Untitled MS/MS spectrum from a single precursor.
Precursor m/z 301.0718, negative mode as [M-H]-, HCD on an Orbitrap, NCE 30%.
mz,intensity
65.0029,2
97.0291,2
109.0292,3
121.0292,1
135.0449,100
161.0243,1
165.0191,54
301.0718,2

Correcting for [M-H]-, the parent compound comes out at 301.0718 + 1.0073 = 302.0791 Da.
31 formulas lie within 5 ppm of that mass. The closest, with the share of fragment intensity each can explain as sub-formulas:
C16H14O6 +0.1 ppm, 100%
C14H16F2O3S +0.8 ppm, 100%
C9H14N6O4S -2.1 ppm, 100%
C13H15FO7 -3.7 ppm, 100%
Tied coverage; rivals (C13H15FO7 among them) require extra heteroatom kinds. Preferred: C16H14O6, +0.1 ppm, RDBE 10.
Which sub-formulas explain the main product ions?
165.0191 C8H5O4-, loss of C8H8O2
135.0449 C8H7O2-, loss of C8H6O4
109.0292 C6H5O2-, loss of C10H8O4
What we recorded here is Blumeatin, with formula C16H14O6 and SMILES COc1cc(O)c2c(c1)OC(c1cc(O)cc(O)c1)CC2=O.
From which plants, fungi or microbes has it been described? Vitex agnus-castus, Dodonaea viscosa
